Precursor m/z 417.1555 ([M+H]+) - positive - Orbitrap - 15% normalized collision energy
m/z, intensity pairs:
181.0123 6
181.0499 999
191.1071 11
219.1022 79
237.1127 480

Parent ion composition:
C22H25O8+
Note: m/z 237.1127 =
C13H17O4+
Name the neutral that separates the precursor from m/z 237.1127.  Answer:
C9H8O4
Neutral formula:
C22H24O8
RDBE:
11
Proposed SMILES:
C(C)=CC1=CC2=C(CO1)C(=O)C(C)(O)C(OC(=O)c1c(O)cc(OC)c(O)c1C)C2
